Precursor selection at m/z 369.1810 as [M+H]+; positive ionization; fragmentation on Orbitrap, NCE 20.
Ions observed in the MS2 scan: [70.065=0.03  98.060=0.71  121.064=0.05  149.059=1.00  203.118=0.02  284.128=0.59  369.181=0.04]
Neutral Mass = 368.1736
Precursor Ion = C21H25N2O4+
Fragments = 284.128 C17H18NO3+, 149.059 C9H9O2+, 98.060 C5H8NO+
Formula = C21H24N2O4
Groups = amide, lactam, methoxy, benzene ring
Smiles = CCOc1ccccc1C(=O)N(CN1CCCC1=O)c1ccccc1OC
